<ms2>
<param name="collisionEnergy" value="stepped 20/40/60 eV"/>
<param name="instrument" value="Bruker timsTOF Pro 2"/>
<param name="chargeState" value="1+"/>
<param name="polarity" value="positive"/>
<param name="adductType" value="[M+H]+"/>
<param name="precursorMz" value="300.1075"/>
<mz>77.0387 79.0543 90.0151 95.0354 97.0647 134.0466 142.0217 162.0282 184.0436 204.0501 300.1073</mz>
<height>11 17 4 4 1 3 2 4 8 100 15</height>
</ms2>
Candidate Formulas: C12H12F3N5O (+2.8 ppm), C11H23Cl2N3S (+4.2 ppm), C9H19ClFN5OS (+6.5 ppm), C17H17NO2S (+7.4 ppm), C9H16F3N5OS (-8.5 ppm); 33 CHNOPSFCl formulas within 10 ppm
Formula: C12H12F3N5O
Smiles: OCC1C=CC(Nc2cc(C(F)(F)F)nc3ncnn23)C1
